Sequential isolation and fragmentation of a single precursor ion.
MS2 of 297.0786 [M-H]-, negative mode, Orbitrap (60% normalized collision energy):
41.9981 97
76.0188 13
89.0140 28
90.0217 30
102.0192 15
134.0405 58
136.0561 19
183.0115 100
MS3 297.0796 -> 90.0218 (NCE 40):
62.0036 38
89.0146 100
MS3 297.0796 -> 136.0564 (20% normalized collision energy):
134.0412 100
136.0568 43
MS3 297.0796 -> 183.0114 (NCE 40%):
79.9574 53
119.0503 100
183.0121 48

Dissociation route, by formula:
C15H10FN4O2- -(C7H3N3O2)-> C8H7FN-
{"formula": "C15H11FN4O2", "smiles": "O=C(c1ccc2n[nH]c(=O)n2c1)N1CCc2cc(F)ccc21"}
